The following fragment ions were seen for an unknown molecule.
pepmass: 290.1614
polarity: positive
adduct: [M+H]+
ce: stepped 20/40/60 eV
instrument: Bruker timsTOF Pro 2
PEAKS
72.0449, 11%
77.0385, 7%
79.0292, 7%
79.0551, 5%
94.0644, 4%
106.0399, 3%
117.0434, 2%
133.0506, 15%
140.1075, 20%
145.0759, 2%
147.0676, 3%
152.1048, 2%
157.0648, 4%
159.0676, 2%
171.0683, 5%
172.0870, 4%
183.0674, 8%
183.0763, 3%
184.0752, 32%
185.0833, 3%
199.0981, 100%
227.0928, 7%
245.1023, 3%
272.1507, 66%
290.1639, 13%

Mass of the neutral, [M+H]+ basis: 290.1614 - 1.0073 = 289.1541 Da
Considering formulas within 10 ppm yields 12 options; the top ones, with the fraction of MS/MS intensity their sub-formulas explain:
C14H19N5O2 +0.9 ppm, 96%
C12H24N3O3P -4.9 ppm, 81%
C13H24ClN3O2 -5.5 ppm, 71%
C13H23NO6 +5.5 ppm, 72%
Formula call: C14H19N5O2 | +0.9 ppm | RDBE 8
Fragment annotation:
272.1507 C14H18N5O+, loss of water (H2O)
199.0981 C11H11N4+, loss of C3H9NO2
140.1075 C8H14NO+, loss of C6H6N4O
133.0506 C6H5N4+, loss of C8H15NO2
72.0449 C3H6NO+, loss of C11H14N4O
Fragmentation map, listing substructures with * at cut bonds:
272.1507 *C1(CC(=O)N(C)C)CCCN(c2nccnc2C#N)C1
199.0981 *CC1(*)CCCN(c2nccnc2C#N)C1
72.0449 *C(=O)N(C)C
Conclusion: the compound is c1(C#N)nccnc1N1CCCC(O)(CC(=O)N(C)C)C1, formula C14H19N5O2.
